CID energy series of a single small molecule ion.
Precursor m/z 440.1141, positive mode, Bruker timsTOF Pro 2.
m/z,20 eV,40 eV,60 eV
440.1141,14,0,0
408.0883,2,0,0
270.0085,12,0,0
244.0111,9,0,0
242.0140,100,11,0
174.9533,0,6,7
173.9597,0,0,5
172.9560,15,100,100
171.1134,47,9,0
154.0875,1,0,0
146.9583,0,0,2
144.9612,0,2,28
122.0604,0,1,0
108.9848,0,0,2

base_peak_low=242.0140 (C11H10Cl2NO+); base_peak_high=172.9560 (C7H3Cl2O+)
Question: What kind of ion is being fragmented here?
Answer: [M+H]+
Question: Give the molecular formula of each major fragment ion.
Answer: 242.0140 C11H10Cl2NO+, 172.9560 C7H3Cl2O+, 171.1134 C8H15N2O2+, 144.9612 C6H3Cl2+
Question: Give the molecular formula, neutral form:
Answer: C20H23Cl2N3O4
Question: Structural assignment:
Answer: COCC1(c2noc(C3CCCN3C(=O)c3cc(Cl)cc(Cl)c3)n2)CCOCC1
